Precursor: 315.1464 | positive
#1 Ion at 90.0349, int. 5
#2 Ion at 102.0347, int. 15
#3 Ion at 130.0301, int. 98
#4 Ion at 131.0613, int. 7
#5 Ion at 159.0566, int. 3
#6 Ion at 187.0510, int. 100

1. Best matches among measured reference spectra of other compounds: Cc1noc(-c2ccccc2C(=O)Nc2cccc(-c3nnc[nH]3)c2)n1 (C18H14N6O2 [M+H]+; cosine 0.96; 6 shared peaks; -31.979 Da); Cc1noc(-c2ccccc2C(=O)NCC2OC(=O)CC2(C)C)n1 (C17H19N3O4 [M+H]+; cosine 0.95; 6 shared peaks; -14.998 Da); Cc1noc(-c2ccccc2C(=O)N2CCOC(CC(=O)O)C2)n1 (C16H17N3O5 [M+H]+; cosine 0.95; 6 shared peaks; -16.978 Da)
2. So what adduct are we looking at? [M+H]+
3. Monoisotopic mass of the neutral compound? 314.1379
4. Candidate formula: C16H18N4O3
5. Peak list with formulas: 187.0510 C10H7N2O2+, 131.0613 C8H7N2+, 130.0301 C8H4NO+, 102.0347 C7H4N+, 90.0349 C6H4N+
6. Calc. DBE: 10
7. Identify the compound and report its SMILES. Cc1noc(-c2ccccc2C(=O)NC2CCCCNC2=O)n1
8. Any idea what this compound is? 2-(3-methyl-1,2,4-oxadiazol-5-yl)-N-(2-oxoazepan-3-yl)benzamide
9. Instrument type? Bruker timsTOF Pro 2
10. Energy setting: 40 eV
